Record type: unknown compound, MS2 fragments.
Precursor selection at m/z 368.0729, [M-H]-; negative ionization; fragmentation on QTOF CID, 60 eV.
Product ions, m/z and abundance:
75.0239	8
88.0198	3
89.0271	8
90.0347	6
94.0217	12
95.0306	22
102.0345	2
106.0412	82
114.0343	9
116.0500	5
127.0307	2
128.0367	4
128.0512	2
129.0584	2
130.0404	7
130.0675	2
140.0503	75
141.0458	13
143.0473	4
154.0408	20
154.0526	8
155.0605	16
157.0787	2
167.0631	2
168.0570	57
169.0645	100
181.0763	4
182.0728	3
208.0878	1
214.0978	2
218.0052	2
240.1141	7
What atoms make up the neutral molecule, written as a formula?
C15H16FN3O5S
Best-matching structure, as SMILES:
Cc1c(NS(=O)(=O)c2ccc(C(=O)O)cc2F)cnn1C1CCOC1
